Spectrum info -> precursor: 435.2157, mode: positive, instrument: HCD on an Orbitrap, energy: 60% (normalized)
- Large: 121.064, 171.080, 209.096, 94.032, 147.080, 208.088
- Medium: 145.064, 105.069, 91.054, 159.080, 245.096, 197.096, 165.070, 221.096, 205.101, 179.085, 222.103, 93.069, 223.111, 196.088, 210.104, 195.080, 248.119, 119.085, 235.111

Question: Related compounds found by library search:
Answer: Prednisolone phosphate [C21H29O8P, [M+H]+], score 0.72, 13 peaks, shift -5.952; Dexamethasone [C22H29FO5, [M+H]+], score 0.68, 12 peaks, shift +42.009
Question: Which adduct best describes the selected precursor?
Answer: [M+H]+
Question: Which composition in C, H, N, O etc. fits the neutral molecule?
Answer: C24H31FO6
Question: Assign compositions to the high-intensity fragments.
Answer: 209.096 C15H13O+; 171.080 C12H11O+; 159.080 C11H11O+; 147.080 C10H11O+; 145.064 C10H9O+; 121.064 C8H9O+; 105.069 C8H9+; 91.054 C7H7+
Question: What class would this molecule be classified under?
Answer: Hydroxysteroids
Question: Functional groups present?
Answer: ketone; alcohol; steroid-type tetracycle
Question: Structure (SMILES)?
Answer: CC1(C)OC2CC3C4CC(F)C5=CC(=O)C=CC5(C)C4C(O)CC3(C)C2(C(=O)CO)O1
Question: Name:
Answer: flunisolide
